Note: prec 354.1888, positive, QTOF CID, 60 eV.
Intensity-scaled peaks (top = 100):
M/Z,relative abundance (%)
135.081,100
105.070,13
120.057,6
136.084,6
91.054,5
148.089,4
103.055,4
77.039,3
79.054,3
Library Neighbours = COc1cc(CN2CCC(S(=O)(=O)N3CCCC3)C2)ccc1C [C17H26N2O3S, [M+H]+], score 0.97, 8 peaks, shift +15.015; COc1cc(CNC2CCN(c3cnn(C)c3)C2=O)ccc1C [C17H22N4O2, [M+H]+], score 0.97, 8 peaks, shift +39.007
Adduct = [M+H]+
Candidate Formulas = C16H26F3NO4 (+0.4 ppm), C17H22F3N5 (-3.4 ppm), C19H25F2NO3 (+3.6 ppm), C16H29F2NO3S (-5.9 ppm), C15H32NO4PS (+7.2 ppm); 37 CHNOPSFCl formulas within 10 ppm
Formula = C19H25F2NO3
Fragments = 135.081 C9H11O+; 120.057 C8H8O+; 105.070 C8H9+; 103.055 C8H7+; 91.054 C7H7+
Diagnostic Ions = 77.039 = phenyl
Smiles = COc1cc(C2(C(=O)N3CCC(OC(F)F)C3)CCCC2)ccc1C
